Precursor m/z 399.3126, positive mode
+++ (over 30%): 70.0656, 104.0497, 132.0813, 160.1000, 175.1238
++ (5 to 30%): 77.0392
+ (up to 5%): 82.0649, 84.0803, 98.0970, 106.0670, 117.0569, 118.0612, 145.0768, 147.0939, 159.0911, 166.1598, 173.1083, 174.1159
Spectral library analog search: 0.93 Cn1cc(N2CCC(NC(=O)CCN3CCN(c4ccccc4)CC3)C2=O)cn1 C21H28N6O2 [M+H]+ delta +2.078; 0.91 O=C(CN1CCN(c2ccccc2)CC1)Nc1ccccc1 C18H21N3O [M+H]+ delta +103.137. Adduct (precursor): [M+H]+. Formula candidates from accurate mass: C24H38N4O (+1.9 ppm), C23H43ClN2O (-2.7 ppm), C24H46S2 (+3.1 ppm), C24H43FOS (+8.7 ppm), C16H39FN6O4 (+9.1 ppm); 16 CHNOPSFCl formulas within 10 ppm. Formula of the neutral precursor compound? C24H38N4O. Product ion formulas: 175.1238 C11H15N2+, 166.1598 C11H20N+, 160.1000 C10H12N2+, 132.0813 C9H10N+, 104.0497 C7H6N+, 98.0970 C6H12N+, 77.0392 C6H5+, 70.0656 C4H8N+. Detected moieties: amide, tertiary amine, aniline nitrogen, benzene ring, piperidine, piperazine. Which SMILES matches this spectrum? N(C(=O)CCN1CCN(c2ccccc2)CC1)C1CCN(CC2CCCC2)CC1. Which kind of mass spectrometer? Bruker timsTOF Pro 2. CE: 60 eV. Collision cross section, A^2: 211.0.
